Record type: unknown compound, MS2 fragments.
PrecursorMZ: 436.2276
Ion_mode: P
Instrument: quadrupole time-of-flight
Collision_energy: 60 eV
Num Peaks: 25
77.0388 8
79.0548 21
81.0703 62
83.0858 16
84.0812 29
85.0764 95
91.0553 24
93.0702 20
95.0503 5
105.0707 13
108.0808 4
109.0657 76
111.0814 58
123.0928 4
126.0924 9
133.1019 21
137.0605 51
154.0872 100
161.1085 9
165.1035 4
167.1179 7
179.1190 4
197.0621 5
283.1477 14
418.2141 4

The [M+H]+ assignment implies a neutral mass of 436.2276 - 1.0073 = 435.2203 Da.
Searched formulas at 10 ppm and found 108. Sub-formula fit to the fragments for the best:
C17H28F3N7O3 -0.6 ppm, 100%
C15H33N9O2S2 +1.1 ppm, 100%
C22H33N3O4S +2.6 ppm, 100%
C14H29N9O7 +3.1 ppm, 100%
Peak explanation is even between C22H33N3O4S and C14H29N9O7. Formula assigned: C22H33N3O4S (+2.6 ppm, RDBE 8).
Going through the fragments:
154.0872 C8H12NO2+, loss of C14H22N2O2S
111.0814 C7H11O+, loss of C15H23N3O3S
109.0657 C7H9O+, loss of C15H25N3O3S
85.0764 C4H9N2+, loss of C18H25NO4S
81.0703 C6H9+, loss of C16H25N3O4S
Rough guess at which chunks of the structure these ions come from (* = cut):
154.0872 *C(=O)CCC1(C)CCC(=O)N1
85.0764 *N1CCN(*)CC1
Identified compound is 5-(3-{4-[4-(butan-2-yl)benzenesulfonyl]piperazin-1-yl}-3-oxopropyl)-5-methylpyrrolidin-2-one; C22H33N3O4S; C(C)C(C)c1ccc(S(=O)(=O)N2CCN(C(=O)CCC3(C)CCC(=O)N3)CC2)cc1
